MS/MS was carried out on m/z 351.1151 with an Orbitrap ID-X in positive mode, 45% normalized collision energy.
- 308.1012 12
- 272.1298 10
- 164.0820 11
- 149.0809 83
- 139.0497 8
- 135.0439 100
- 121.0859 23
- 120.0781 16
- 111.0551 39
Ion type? [M+Na]+. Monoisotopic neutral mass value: 328.1257. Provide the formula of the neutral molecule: C15H21FN2O3S. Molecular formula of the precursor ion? C15H21FN2NaO3S+. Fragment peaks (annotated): 272.1298 C14H18FN2NaO+; 149.0809 C7H12NNaO+; 120.0781 C6H11NNa+. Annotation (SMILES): CC1CCN(C(=O)CN(c2cccc(F)c2)S(C)(=O)=O)CC1.
